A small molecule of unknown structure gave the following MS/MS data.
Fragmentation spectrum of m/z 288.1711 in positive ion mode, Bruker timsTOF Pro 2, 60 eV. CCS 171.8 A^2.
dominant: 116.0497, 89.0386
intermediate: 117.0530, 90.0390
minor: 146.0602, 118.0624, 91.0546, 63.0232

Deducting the [M+H]+ adduct from the precursor gives 288.1711 - 1.0073 = 287.1638 Da.
10 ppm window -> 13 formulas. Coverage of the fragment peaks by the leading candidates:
C9H21N9S -0.8 ppm, 47%
C16H21N3O2 +1.6 ppm, 95%
C9H18FN9O +6.9 ppm, 47%
The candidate C16H21N3O2 wins on explained fragment intensity; error +1.6 ppm, RDBE 8.
Candidate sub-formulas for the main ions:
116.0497 C8H6N+, loss of C8H16N2O2
91.0546 C7H7+, loss of C9H15N3O2; benzyl/tropylium
89.0386 C7H5+, loss of C9H17N3O2
Fragment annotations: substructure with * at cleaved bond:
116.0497 *Cc1cc(C#N)ccc1*
Our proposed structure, COc1ccc(C#N)cc1CNC1CCCCC1C(N)=O, matches the formula C16H21N3O2.
